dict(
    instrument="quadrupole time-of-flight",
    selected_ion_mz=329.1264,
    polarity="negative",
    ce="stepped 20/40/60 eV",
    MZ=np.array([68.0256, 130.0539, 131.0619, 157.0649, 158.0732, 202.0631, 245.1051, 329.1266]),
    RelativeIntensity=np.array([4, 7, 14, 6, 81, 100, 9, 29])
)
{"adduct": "[M-H]-", "neutral_mass": "330.1328", "candidate_formulas": "C16H18N4O4 (+2.6 ppm), C15H29Cl2FS (-4.3 ppm), C10H19N8O3P (+5.8 ppm), C9H23FN6O2S2 (+8.7 ppm), C10H23ClN4O6 (+9.3 ppm); 56 CHNOPSFCl formulas within 10 ppm", "formula": "C16H18N4O4", "fragments": "245.1051 C12H13N4O2-, 158.0732 C9H8N3-, 157.0649 C11H9O-, 68.0256 C2H2N3-", "smiles": "n1cnn(-c2ccc(C(=O)N3CCOC(CC(=O)O)C3)c(C)c2)c1"}
